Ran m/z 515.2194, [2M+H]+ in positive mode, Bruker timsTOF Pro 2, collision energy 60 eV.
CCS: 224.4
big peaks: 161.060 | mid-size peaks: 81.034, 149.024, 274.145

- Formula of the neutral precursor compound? C15H15NO3
- Best-matching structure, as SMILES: CC1COc2ccc(C(=O)NCc3ccco3)cc21
